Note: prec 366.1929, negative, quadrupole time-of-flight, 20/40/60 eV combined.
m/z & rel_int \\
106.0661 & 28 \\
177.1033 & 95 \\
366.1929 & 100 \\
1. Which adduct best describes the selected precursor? [M-H]-
2. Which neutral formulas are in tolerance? C20H25N5O2 (-1.8 ppm), C18H24F3N5 (+4.9 ppm), C16H33NO6S (-7.3 ppm); 34 CHNOPSFCl formulas within 10 ppm
3. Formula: C20H25N5O2
4. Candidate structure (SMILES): O=C(C1CCN(c2cnccn2)CC1)N(C)CC(=O)Nc1ccc(C)cc1
